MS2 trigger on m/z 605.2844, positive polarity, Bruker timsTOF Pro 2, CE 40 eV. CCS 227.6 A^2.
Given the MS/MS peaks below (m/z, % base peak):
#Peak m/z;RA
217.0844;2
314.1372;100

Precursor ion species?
[2M+Na]+
Determine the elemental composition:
C16H21NO4
Write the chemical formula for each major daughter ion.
314.1372 C16H21NNaO4+
Which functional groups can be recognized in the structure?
carboxylic acid; amide; benzene ring; pyrrolidine
Structural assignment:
CC(C)Oc1ccccc1CC(=O)N1CCCC1C(=O)O
